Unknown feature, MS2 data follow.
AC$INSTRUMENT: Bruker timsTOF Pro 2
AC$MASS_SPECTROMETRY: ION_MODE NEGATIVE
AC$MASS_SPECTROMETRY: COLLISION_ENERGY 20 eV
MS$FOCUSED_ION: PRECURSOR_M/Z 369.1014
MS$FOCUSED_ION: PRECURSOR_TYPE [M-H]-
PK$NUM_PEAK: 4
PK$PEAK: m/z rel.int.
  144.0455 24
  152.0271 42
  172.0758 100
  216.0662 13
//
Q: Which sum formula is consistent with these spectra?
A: C20H19ClN2O3
Q: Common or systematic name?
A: 2-[2-(4-chloro-2,3-dihydro-1H-indole-1-carbonyl)pyrrolidine-1-carbonyl]phenol
Q: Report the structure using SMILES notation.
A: C1CCC(C(=O)N2CCc3c(Cl)cccc32)N1C(=O)c1ccccc1O
